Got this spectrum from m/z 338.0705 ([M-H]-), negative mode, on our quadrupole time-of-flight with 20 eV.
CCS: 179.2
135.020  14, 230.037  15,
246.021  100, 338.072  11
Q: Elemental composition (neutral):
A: C18H14ClN3O2
Q: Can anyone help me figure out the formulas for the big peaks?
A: 246.021 C12H7ClN2O2-, 135.020 C6H3N2O2-
Q: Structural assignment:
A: O=C(Nc1ncccc1OCc1ccncc1)c1ccc(Cl)cc1
Q: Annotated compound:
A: 4-chloro-N-{3-[(pyridin-4-yl)methoxy]pyridin-2-yl}benzamide
